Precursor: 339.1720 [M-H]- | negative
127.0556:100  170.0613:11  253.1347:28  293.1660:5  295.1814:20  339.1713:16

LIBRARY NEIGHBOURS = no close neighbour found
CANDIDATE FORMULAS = C20H24N2O3 (+1.7 ppm), C15H25ClN6O (+4.2 ppm), C14H25N6O2P (+4.7 ppm), C16H30ClFO4 (-7.0 ppm); 40 CHNOPSFCl formulas within 10 ppm
FORMULA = C20H24N2O3
FRAGMENTS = 295.1814 C19H23N2O-; 253.1347 C16H17N2O-; 127.0556 C10H7-
SMILES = CCC(C(=O)O)N1CCCC(NC(=O)c2ccc3ccccc3c2)C1
INSTRUMENT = Bruker timsTOF Pro 2
COLLISION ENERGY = 40 eV
CCS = 186.4
